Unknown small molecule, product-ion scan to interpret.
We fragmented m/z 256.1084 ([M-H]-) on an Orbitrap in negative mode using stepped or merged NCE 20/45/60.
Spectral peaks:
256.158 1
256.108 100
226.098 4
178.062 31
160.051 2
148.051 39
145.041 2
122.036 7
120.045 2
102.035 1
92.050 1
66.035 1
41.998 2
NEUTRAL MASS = 257.1164
PRECURSOR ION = C14H14N3O2-
FRAGMENTS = 226.098 C13H12N3O-, 178.062 C8H8N3O2-, 148.051 C7H6N3O-, 122.036 C5H4N3O-
NEUTRAL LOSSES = CH2O (formaldehyde) to 226.098; C6H6 (benzene) to 178.062
DIAGNOSTIC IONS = 41.998 = cyanate
FORMULA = C14H15N3O2
RDBE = 9
GROUPS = amide, benzene ring, pyrazole
SMILES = O=C(Nc1cc(C2CCCO2)n[nH]1)c1ccccc1
